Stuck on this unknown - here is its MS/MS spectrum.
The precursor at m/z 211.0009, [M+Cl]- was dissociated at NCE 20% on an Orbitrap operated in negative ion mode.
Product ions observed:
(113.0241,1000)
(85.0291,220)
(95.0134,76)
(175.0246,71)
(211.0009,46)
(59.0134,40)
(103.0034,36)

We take [M+Cl]-, so the intact neutral weighs 211.0009 - 34.9694 = 176.0315 Da.
Candidates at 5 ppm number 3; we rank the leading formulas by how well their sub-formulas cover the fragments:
C6H8O6 -3.3 ppm, 95%
C7H9FO2S +4.4 ppm, 23%
C5H3F3N4 +2.9 ppm, 0%
Evidence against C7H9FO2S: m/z 113.0241 is matched only by C5H5O3- from C6H8O6.
Formula C6H8O6 matches the most product ion signal (-3.3 ppm, 3 rings plus double bonds).
Key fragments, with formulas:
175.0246 C6H7O6-, loss of hydrogen chloride (ClH)
113.0241 C5H5O3-, loss of CH3ClO3
103.0034 C3H3O4-, loss of C3H5ClO2
95.0134 C5H3O2-, loss of CH5ClO4
85.0291 C4H5O2-, loss of C2H3ClO4
59.0134 C2H3O2-, loss of C4H5ClO4; acetate or sugar cross-ring ion
Structural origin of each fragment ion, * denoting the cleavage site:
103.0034 *OC(=O)C(O)C(*)O
59.0134 *C(O)C=O
Natural-product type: Carbohydrates / Saccharides
Q: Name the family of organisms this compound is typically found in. Hominidae
Final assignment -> D-Glucurono-3,6-lactone, C6H8O6, O=CC(O)C1OC(=O)C(O)C1O
